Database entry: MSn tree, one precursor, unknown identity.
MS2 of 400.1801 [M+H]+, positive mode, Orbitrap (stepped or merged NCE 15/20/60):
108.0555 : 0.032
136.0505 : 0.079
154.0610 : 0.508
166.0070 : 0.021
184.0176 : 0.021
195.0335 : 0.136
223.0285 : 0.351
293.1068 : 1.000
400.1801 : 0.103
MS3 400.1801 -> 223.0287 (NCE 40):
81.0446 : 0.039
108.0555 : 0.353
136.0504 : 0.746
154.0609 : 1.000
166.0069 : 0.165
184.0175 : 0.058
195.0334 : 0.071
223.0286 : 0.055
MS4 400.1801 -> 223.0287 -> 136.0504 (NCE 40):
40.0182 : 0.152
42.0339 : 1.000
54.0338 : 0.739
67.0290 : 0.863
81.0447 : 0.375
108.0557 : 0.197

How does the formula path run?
C20H26N5O2S+ -(C12H19N)-> C8H7N4O2S+
Formula	C20H25N5O2S
Smiles	CC(C)CCn1c(SCC(=O)N(C)c2ccccc2)nc2cn(C)nc2c1=O
